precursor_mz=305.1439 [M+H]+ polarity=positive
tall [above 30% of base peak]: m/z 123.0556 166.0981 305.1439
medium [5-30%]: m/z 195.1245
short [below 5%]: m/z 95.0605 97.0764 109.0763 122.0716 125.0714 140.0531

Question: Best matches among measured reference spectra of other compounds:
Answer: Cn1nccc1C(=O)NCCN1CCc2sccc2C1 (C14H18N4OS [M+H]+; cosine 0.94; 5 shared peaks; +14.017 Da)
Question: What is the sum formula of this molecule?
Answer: C15H20N4OS
Question: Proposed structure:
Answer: Cc1cc(C(=O)NCCN2CCc3sccc3C2)n(C)n1
Question: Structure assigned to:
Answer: 1,3-dimethyl-N-(2-{4H,5H,6H,7H-thieno[3,2-c]pyridin-5-yl}ethyl)-1H-pyrazole-5-carboxamide
Question: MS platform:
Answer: Bruker timsTOF Pro 2
Question: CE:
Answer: stepped 20/40/60 eV
Question: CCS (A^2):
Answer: 175.0
